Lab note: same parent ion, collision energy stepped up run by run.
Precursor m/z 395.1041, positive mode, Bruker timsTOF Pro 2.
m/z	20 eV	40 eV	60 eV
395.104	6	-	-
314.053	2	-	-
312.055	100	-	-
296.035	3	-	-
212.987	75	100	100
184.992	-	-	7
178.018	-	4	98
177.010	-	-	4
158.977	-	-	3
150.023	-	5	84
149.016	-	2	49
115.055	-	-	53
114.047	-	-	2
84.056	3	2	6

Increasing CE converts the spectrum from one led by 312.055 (C15H16Cl2NO2+) to one led by 212.987 (C10H7Cl2O+).
Q: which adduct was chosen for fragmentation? [M+H]+. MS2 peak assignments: 312.055 C15H16Cl2NO2+; 212.987 C10H7Cl2O+; 150.023 C9H7Cl+; 149.016 C9H6Cl+. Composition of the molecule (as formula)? C18H20Cl2N4O2. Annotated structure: COC1CC(c2nncn2C)N(CC2=Cc3cc(Cl)cc(Cl)c3OC2)C1.
